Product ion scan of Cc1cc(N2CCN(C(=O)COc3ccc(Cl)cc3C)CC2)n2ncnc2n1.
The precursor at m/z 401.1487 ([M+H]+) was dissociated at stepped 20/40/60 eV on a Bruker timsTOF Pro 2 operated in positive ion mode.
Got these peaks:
peak, MZ, abundance, ion
1, 107.0480, 4, C7H7O+
2, 108.0556, 6, 
3, 109.0510, 3, 
4, 134.0591, 16, C8H8NO+
5, 148.0749, 34, C9H10NO+
6, 150.0783, 5, C6H8N5+
7, 162.0780, 100, C7H8N5+
8, 174.0784, 5, 
9, 175.0857, 38, 
10, 176.0932, 26, C8H10N5+
11, 217.1198, 10, C10H13N6+
12, 401.1492, 98, C19H22ClN6O2+
CCS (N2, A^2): 179.2
